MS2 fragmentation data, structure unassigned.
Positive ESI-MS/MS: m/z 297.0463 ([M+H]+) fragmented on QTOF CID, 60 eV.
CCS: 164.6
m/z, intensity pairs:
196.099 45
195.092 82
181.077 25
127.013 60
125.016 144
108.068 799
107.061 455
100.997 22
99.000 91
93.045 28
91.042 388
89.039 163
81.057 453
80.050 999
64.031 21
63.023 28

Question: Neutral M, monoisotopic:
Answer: 296.0386
Question: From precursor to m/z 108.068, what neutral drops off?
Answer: C7H6ClO2S
Question: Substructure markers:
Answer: 125.016 = chlorobenzyl
Question: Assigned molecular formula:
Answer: C13H13ClN2O2S
Question: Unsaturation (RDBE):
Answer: 8
Question: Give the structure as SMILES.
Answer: Cc1cc(S(=O)(=O)Nc2ncccc2C)ccc1Cl
